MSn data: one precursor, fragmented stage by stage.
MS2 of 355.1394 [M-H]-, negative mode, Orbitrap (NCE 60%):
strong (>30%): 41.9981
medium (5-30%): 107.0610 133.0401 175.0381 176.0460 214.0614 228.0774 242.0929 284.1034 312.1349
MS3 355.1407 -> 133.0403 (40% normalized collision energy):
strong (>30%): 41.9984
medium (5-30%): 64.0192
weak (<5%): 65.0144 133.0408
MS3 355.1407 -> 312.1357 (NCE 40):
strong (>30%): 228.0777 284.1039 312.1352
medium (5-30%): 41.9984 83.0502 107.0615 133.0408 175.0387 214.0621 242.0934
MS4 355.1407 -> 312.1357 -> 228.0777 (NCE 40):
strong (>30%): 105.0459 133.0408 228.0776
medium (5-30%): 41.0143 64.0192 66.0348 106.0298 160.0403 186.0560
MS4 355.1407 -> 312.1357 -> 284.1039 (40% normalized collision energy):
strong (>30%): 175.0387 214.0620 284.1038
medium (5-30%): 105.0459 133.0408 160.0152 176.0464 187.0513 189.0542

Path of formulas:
C18H19N4O4- -(CHNO)-> C17H18N3O3- -(C2H4)-> C15H14N3O3-
Formula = C18H20N4O4
Smiles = Cc1cc(C(=O)NC2C3CCOC3C23CCC3)nc2[nH]c(=O)[nH]c(=O)c12
